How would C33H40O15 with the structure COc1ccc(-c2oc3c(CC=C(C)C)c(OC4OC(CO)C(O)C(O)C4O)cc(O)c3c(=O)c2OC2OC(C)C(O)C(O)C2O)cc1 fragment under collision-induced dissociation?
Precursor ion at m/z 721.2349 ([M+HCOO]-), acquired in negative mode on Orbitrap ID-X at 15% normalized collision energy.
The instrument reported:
masses = [367.1167, 409.1271, 513.1744, 529.1690, 555.1845]
heights = [8, 10, 100, 33, 3]
ann = ["", "", "C27H29O10-", "C27H29O11-", "C29H31O11-"]
